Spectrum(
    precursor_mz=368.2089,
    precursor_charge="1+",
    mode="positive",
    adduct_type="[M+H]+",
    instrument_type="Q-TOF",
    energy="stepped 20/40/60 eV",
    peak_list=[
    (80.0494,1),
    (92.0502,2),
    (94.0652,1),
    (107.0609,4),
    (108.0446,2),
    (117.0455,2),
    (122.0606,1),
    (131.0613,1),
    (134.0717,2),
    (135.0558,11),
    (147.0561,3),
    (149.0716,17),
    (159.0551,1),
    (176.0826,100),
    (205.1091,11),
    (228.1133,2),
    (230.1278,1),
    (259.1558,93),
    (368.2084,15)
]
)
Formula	C20H25N5O2
Smiles	Cc1cccnc1OC1CCN(Cc2nc(N)c3c(C)c(C)oc3n2)CC1
